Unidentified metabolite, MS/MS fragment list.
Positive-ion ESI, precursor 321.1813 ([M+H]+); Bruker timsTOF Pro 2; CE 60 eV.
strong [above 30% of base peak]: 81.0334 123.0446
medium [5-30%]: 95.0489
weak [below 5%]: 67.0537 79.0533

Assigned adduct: [M+H]+. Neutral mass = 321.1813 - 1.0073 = 320.1740 Da.
Accurate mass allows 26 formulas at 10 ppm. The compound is C17H24N2O4 (+1.3 ppm, 7 rings plus double bonds).
Major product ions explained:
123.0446 C7H7O2+, loss of C10H18N2O2
95.0489 C6H7O+, loss of C11H18N2O3
81.0334 C5H5O+, loss of C12H20N2O3
Putative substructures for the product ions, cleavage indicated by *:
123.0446 *C(=O)c1cc(C)oc1C
95.0489 *c1cc(C)oc1C
Assigned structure c1(C)cc(C(=O)N2CCC(C3OCCC3C(N)=O)CC2)c(C)o1; molecular formula C17H24N2O4.
